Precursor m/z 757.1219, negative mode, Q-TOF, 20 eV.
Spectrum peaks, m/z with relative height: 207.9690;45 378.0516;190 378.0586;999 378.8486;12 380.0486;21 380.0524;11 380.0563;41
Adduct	[2M-H]-
Neutral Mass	379.0656
Formula	C15H19ClFNO5S
Fragments	378.0586 C15H18ClFNO5S-
